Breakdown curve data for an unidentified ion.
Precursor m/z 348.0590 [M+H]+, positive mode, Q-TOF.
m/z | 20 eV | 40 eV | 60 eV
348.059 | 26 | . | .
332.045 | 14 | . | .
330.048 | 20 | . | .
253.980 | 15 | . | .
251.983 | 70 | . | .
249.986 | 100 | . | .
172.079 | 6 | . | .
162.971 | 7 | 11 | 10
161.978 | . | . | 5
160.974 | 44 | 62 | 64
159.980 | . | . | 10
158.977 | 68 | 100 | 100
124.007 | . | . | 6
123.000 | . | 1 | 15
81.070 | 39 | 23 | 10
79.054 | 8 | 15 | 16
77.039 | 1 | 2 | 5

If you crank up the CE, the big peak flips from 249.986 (C9H10Cl2NOS+) to 158.977 (C7H5Cl2+).
Main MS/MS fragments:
330.048 C15H18Cl2NOS+; 249.986 C9H10Cl2NOS+; 158.977 C7H5Cl2+; 123.000 C7H4Cl+; 81.070 C6H9+; 79.054 C6H7+
Provide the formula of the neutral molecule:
C15H19Cl2NO2S
SMILES:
O=C(CSCc1ccc(Cl)cc1Cl)NC1(CCO)CCC1
